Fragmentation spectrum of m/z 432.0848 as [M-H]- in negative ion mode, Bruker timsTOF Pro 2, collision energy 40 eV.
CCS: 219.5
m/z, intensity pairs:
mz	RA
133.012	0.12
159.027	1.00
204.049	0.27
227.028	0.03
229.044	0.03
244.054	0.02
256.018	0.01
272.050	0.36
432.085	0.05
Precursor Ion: C23H18N3O2S2-
Formula: C23H19N3O2S2
Rdbe: 16
Smiles: CC(=O)NCc1ccc(-c2csc(NC(=O)c3sccc3-c3ccccc3)n2)cc1
Name: N-{4-[4-(acetamidomethyl)phenyl]-1,3-thiazol-2-yl}-3-phenylthiophene-2-carboxamide
